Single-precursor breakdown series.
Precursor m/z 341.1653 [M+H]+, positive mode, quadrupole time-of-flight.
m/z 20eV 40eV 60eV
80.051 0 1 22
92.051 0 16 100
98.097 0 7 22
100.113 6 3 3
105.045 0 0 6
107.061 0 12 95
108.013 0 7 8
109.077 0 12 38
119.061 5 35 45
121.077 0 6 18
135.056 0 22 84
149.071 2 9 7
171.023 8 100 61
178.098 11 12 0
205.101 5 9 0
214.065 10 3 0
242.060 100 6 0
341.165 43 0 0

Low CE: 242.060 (C9H12N3O3S+) most intense. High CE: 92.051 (C6H6N+) most intense.
Fragments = 242.060 C9H12N3O3S+; 214.065 C8H12N3O2S+; 178.098 C9H12N3O+; 135.056 C7H7N2O+; 121.077 C7H9N2+; 119.061 C7H7N2+; 109.077 C6H9N2+; 107.061 C6H7N2+
Formula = C15H24N4O3S
Smiles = Cc1ccc(NC(=O)CN(C)S(=O)(=O)N2CCCCC2C)nc1
